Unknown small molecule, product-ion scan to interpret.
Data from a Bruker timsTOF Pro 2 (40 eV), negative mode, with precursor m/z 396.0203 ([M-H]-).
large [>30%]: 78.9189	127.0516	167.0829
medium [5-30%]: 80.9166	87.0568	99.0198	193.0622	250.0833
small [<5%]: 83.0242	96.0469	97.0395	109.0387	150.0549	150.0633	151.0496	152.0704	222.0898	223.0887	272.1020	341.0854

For [M-H]- the neutral molecule weighs 396.0203 + 1.0073 = 397.0276.
The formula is C15H16BrN3O5 (+0.6 ppm, RDBE 9).
Major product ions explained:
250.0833 C11H12N3O4-, loss of C4H3BrO
193.0622 C9H9N2O3-, loss of C6H6BrNO2
167.0829 C8H11N2O2-, loss of C7H4BrNO3
150.0549 C8H8NO2-, loss of C7H7BrN2O3
127.0516 C5H7N2O2-, loss of C10H8BrNO3
99.0198 C3H3N2O2-, loss of C12H12BrNO3
96.0469 C5H6NO-, loss of C10H9BrN2O4
87.0568 C3H7N2O-, loss of C12H8BrNO4
78.9189 Br-, loss of C15H15N3O5; bromide
All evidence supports C15H16BrN3O5 with the connectivity CC(NC(=O)CNC(=O)c1ccc(Br)o1)C(=O)NCc1ccco1.
Why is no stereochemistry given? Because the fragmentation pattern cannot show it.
